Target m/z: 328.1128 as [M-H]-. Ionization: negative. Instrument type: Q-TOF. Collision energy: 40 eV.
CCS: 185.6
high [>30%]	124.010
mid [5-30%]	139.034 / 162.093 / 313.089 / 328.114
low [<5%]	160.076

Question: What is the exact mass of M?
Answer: 329.1198
Question: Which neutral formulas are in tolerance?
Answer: C17H19N3O2S (+0.8 ppm), C12H22F2NO5P (-0.9 ppm), C10H19N9S2 (-1.2 ppm), C14H23ClF3NS (+2.7 ppm), C19H17F2NO2 (-8.1 ppm); 52 CHNOPSFCl formulas within 10 ppm
Question: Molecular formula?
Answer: C17H19N3O2S
Question: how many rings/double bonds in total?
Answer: 10
Question: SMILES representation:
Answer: CSc1ccc(NC(=O)c2cc3c([nH]c2=O)CCCCC3)cn1
